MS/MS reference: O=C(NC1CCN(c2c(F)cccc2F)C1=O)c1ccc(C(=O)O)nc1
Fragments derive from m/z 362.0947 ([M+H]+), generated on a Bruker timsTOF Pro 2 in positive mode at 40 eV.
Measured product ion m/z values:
239.063,100.0 C11H9F2N2O2+; 196.058,59.9 C10H8F2NO+; 211.068,56.1 C10H9F2N2O+; 142.047,25.5 C7H6F2N+; 316.091,18.8 C16H12F2N3O2+; 195.074,15.2 C10H9F2N2+; 140.032,11.8 C7H4F2N+; 168.063,11.0 C9H8F2N+; 194.042,8.6 C10H6F2NO+; 147.056,8.5 C8H7N2O+; 106.029,6.1
